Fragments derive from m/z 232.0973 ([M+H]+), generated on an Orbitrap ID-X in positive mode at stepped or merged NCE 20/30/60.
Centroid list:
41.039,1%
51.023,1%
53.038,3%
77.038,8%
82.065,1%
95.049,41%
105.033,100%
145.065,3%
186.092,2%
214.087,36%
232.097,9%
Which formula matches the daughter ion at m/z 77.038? C6H5+. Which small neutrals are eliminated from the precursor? H2O (water) to 214.087. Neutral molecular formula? C13H13NO3. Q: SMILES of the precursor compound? O=C(c1ccccc1)N1CC2CC1(C(=O)O)C2.
